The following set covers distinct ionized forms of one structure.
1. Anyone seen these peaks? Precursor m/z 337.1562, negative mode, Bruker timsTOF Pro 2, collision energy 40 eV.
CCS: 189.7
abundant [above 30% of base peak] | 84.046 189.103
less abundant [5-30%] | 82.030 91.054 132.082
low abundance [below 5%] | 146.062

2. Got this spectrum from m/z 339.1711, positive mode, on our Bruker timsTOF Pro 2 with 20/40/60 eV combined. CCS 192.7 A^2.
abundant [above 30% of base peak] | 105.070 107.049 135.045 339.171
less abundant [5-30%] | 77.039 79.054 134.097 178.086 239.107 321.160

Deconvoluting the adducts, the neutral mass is 338.1635 from 337.1562 as [M-H]-; 338.1638 from 339.1711 as [M+H]+.
Q: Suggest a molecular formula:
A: C20H22N2O3
Q: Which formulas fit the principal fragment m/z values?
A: from the [M+H]+ precursor, 135.045 C8H7O2+, 134.097 C9H12N+, 107.049 C7H7O+, 105.070 C8H9+, 77.039 C6H5+
Q: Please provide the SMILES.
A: Cc1ccc(CN2CCC(NCc3ccc(C(=O)O)cc3)C2=O)cc1
